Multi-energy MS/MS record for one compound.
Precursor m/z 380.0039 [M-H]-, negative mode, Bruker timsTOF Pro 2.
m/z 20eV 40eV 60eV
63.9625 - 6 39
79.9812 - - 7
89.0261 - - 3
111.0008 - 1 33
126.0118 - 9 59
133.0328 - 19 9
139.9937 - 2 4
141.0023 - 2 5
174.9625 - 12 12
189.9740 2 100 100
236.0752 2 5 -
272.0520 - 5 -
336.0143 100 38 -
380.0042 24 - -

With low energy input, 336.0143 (C12H15ClNO4S2-) is the prominent product ion; with high energy input, 189.9740 (C6H5ClNO2S-) is.
fragments: 336.0143 C12H15ClNO4S2-; 189.9740 C6H5ClNO2S-; 174.9625 C6H4ClO2S-; 133.0328 C5H9O2S-; 111.0008 C6H4Cl-; 63.9625 O2S-
formula: C13H16ClNO6S2
name: 3-chloro-4-{[(1,1-dioxo-1lambda6-thian-3-yl)methyl]sulfamoyl}benzoic acid
smiles: O=C(O)c1ccc(S(=O)(=O)NCC2CCCS(=O)(=O)C2)c(Cl)c1
